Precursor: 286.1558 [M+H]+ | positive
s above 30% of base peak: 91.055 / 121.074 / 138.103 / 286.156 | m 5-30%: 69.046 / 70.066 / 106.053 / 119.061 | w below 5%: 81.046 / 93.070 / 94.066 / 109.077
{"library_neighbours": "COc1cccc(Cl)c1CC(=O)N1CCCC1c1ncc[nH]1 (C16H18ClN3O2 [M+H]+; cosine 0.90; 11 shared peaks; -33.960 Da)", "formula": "C16H19N3O2", "precursor_ion": "C16H20N3O2+", "diagnostic_ions": "91.055 = benzyl/tropylium; 70.066 = pyrrolinium (proline/pyrrolidine immonium)", "name": "1-[2-(1H-imidazol-2-yl)pyrrolidin-1-yl]-2-(2-methoxyphenyl)ethan-1-one", "smiles": "COc1ccccc1CC(=O)N1CCCC1c1ncc[nH]1", "instrument": "Bruker timsTOF Pro 2", "collision_energy": "20/40/60 eV combined", "ccs": "164.7"}
